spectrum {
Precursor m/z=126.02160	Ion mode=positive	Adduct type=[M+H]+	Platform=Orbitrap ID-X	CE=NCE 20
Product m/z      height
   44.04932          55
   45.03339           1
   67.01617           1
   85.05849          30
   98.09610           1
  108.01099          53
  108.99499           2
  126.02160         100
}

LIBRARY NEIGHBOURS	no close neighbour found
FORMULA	C2H7NO3S
